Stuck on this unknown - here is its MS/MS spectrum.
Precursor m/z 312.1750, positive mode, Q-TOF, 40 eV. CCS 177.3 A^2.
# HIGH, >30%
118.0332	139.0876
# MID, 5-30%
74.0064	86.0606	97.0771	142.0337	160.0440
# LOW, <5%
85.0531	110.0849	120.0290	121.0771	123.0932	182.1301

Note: [M+H]+ assumed; M = 312.1750 - 1.0073 = 311.1677 Da.
10 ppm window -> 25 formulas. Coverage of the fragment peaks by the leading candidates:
C12H26FN3O3S -0.5 ppm, 65%
C13H30NO3PS -2.2 ppm, 59%
C15H25N3O2S +3.1 ppm, 98%
C8H22FN9OS +8.1 ppm, 95%
Since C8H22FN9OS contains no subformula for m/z 160.0440, and C15H25N3O2S yields C6H10NO2S+, the latter is preferred.
Chosen: C15H25N3O2S. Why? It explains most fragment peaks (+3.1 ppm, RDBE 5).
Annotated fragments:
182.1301 C9H16N3O+, loss of C6H10OS
160.0440 C6H10NO2S+, loss of C9H16N2
142.0337 C6H8NOS+, loss of C9H18N2O
139.0876 C7H11N2O+, loss of C8H15NOS
118.0332 C4H8NOS+, loss of C11H18N2O
110.0849 C6H10N2+, loss of C9H16NO2S
97.0771 C5H9N2+, loss of C10H17NO2S
86.0606 C4H8NO+, loss of C11H18N2OS
74.0064 C2H4NS+, loss of C13H22N2O2
Which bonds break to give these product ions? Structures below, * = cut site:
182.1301 *N1CCOCC1c1c(C)n[nH]c1C
160.0440 *SCC(=O)N1CCOCC1*
142.0337 *N(*)C(=O)CSC(C)(C)C
139.0876 *OCC(*)c1c(C)n[nH]c1C
The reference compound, Cc1n[nH]c(C)c1C1COCCN1C(=O)CSC(C)(C)C, has the formula C15H25N3O2S.
